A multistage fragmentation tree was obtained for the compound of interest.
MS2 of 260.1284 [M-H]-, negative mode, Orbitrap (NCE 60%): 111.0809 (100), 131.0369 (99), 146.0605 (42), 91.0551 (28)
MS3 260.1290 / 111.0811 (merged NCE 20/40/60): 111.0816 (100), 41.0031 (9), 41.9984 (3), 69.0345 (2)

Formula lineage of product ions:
C15H18NO3-, minus C8H7NO2 gives C7H11O-
Formula	C15H19NO3
Smiles	CN(CC(=O)O)C(=O)C1(c2ccccc2)CCCC1
